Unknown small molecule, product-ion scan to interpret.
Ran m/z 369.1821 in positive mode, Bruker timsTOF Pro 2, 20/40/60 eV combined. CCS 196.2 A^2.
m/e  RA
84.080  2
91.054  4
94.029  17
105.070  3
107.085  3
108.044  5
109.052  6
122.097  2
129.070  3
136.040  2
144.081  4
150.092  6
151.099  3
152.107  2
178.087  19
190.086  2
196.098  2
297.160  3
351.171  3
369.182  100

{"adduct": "[M+H]+", "diagnostic_ions": "91.054 = benzyl/tropylium", "formula": "C21H24N2O4", "rdbe": "11", "groups": "carboxylic acid; amide; phenol; benzene ring; pyridine; pyrrolidine", "smiles": "c1ccc(C2CN(C(=O)c3cc(O)nc(CC(C)C)c3)CC2C(=O)O)cc1"}
